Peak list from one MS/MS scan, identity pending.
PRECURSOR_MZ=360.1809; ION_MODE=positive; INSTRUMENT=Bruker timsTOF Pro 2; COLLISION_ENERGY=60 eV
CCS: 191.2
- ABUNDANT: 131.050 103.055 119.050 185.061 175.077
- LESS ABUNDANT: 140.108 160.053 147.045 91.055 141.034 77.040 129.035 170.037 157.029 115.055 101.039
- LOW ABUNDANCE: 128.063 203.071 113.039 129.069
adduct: [M+H]+
formula: C20H25NO5
smiles: O=C(O)CCC1CCCCN1C(=O)C1CC1c1ccc2c(c1)OCCO2
